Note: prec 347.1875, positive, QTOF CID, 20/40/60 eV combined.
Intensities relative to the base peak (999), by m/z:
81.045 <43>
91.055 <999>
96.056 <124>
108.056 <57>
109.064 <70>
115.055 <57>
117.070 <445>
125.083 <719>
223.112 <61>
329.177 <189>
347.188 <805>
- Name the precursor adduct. [M+H]+
- State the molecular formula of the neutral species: C21H22N4O
- Enter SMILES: Nc1ccnc(CNC(=O)C(Cc2ccccc2)Cc2ccccc2)n1
